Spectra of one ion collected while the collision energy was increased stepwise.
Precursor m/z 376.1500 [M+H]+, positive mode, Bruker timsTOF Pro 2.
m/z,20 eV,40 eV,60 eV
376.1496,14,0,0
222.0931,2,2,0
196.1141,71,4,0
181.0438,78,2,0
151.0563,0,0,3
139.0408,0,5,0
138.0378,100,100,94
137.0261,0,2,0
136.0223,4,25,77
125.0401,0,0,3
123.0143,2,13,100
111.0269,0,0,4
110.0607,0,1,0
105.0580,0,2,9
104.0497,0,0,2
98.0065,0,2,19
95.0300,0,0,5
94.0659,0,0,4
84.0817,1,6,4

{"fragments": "196.1141 C11H15FNO+", "formula": "C19H22FN3O2S", "smiles": "O=C(NC(c1nccs1)C1CC1)N1CCC(Oc2ccc(F)cc2)CC1"}
